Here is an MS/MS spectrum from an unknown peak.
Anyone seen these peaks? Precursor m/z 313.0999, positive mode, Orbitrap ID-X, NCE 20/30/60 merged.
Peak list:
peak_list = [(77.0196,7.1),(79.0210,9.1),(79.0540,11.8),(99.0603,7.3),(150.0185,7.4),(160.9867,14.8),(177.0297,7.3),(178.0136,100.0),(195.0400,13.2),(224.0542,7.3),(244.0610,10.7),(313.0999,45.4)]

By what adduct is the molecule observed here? [M+H]+
From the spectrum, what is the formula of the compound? C14H14F2N2O4
Elucidated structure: C=CCC(C)(NC(=O)c1cc2occ(C(=O)O)c2[nH]1)C(F)F
